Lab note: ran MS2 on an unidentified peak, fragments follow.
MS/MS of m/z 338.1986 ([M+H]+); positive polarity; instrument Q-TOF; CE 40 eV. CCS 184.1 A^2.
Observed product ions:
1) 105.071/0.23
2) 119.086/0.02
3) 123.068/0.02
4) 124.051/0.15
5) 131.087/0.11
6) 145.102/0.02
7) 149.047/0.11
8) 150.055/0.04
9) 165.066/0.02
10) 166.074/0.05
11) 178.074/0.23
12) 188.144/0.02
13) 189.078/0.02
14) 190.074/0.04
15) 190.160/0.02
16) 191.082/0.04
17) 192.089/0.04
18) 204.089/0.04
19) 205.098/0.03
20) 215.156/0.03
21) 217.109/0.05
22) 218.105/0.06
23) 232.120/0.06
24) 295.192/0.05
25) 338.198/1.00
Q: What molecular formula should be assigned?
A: C19H23N5O
Q: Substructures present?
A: aniline nitrogen; benzene ring; piperidine; pyrazole; pyrimidine
Q: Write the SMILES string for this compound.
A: Cc1ccc(CC2CCCN(c3nc4c(cnn4C)c(=O)[nH]3)C2)cc1
Q: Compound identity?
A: 1-methyl-6-{3-[(4-methylphenyl)methyl]piperidin-1-yl}-1H,4H,5H-pyrazolo[3,4-d]pyrimidin-4-one
